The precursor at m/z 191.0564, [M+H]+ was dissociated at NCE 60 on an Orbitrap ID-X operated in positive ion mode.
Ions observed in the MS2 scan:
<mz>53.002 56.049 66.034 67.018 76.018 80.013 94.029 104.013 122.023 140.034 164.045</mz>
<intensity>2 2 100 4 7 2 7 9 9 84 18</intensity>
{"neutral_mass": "190.0491", "formula": "C8H6N4O2", "rdbe": "8", "smiles": "O=C(O)c1ccnc(-n2cncn2)c1"}
